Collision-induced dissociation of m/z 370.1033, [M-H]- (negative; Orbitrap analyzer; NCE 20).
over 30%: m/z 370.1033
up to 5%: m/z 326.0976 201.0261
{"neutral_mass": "371.1106", "candidate_formulas": "C17H12F3N7 (-0.1 ppm), C14H21F3NO5P (-1.0 ppm), C18H20ClF2NO3 (+1.6 ppm), C24H15F2NO (-4.3 ppm), C18H23ClFNO2S (-4.4 ppm); 57 CHNOPSFCl formulas within 5 ppm", "formula": "C17H12F3N7", "smiles": "FC(F)(F)c1nc(N2Cc3cnn(-c4ccccc4)c3C2)c2[nH]cnc2n1"}
